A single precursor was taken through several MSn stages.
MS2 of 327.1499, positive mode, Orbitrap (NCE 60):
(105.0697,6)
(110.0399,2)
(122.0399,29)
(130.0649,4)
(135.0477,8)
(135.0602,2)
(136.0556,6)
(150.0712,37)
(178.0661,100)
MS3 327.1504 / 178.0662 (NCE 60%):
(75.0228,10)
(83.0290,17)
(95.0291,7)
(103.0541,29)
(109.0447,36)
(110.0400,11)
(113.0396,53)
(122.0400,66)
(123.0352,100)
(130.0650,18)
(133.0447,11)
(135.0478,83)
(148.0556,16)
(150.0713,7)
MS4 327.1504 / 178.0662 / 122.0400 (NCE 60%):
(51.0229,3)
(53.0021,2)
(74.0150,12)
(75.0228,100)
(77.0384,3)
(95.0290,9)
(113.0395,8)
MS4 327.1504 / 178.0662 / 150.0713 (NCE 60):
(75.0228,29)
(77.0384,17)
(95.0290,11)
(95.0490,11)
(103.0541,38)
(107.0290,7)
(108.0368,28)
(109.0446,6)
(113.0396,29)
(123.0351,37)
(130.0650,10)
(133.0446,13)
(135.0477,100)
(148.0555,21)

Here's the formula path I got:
C19H20FN2O2+, minus C9H11NO gives C10H9FNO+, minus C3H4O gives C7H5FN+
C19H20FN2O2+, minus C9H11NO gives C10H9FNO+, minus CO gives C9H9FN+
Adduct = [M+H]+
Formula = C19H19FN2O2
Smiles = C1(=O)CC(NC(=O)CCc2ccccc2)CN1c1ccc(F)cc1
